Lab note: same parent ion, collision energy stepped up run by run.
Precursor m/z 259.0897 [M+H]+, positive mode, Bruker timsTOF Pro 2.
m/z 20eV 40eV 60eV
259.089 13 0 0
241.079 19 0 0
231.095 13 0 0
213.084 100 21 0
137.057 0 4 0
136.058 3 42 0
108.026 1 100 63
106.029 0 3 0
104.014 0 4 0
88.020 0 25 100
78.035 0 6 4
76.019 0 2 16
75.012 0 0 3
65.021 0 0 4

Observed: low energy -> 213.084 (C10H11F2N2O+) base peak; high energy -> 88.020 (C3H3FNO+) base peak.
What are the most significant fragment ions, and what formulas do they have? 241.079 C11H11F2N2O2+, 231.095 C10H13F2N2O2+, 213.084 C10H11F2N2O+, 136.058 C5H8F2NO+, 108.026 C3H4F2NO+, 88.020 C3H3FNO+
Based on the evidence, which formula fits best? C11H12F2N2O3
Predicted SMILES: CCN(CC(F)F)C(=O)c1ccnc(C(=O)O)c1
